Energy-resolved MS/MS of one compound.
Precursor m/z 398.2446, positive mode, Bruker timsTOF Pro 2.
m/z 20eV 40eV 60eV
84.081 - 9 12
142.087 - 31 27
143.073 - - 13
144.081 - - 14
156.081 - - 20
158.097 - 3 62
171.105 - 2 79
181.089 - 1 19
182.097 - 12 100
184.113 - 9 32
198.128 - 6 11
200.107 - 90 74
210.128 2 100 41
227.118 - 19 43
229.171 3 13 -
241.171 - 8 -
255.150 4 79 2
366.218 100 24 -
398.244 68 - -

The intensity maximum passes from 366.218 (C22H28N3O2+) at low energy to 182.097 (C13H12N+) at high energy.
Adduct	[M+H]+
Fragments	366.218 C22H28N3O2+; 255.150 C16H19N2O+; 229.171 C15H21N2+; 227.118 C14H15N2O+; 210.128 C15H16N+; 198.128 C14H16N+; 184.113 C13H14N+; 182.097 C13H12N+
Formula	C23H31N3O3
Smiles	C1(c2c[nH]c3c(CC)cccc23)CCN(C(=O)C2CCCN(C(=O)OC)C2)CC1
Name	methyl 3-[4-(7-ethyl-1H-indol-3-yl)piperidine-1-carbonyl]piperidine-1-carboxylate
